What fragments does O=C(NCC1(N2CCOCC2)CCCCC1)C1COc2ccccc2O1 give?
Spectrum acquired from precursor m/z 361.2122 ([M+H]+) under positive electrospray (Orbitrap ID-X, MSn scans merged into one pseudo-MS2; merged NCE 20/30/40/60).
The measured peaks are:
{"m_z": [135.044,274.144,95.085,43.018,55.054,81.033,107.049,67.054,77.038,88.075,51.023,361.212,53.039,95.049,192.065,79.054,109.028,41.039,180.065,112.112], "height": [100.0,62.7,48.6,39.5,36.5,36.3,31.8,29.6,19.8,19.1,15.5,13.0,12.8,11.9,10.6,9.8,9.5,6.1,6.0,5.3]}
